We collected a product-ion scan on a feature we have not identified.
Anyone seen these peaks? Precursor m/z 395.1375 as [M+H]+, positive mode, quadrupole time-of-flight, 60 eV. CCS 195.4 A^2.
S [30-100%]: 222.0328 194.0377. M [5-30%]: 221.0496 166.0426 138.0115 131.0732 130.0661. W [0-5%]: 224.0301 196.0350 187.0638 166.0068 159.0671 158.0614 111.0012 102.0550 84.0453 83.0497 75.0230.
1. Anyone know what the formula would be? C19H23ClN2O5
2. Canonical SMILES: O=C(O)CCN(C(=O)C1CCN(c2ccc(Cl)cc2)C1=O)C1CCOCC1
